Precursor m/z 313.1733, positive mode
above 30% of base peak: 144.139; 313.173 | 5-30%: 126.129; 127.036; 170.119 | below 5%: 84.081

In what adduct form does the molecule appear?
[M+H]+
Provide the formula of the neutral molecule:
C16H22F2N2O2
MS2 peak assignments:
170.119 C9H16NO2+, 144.139 C8H18NO+, 127.036 C7H5F2+, 126.129 C8H16N+, 84.081 C5H10N+
Are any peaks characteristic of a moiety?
84.081 = tetrahydropyridinium (piperidine type)
Assigned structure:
CC(CO)C1CCN(C(=O)NCc2cc(F)ccc2F)CC1
Instrument:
Bruker timsTOF Pro 2
Which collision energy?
stepped 20/40/60 eV
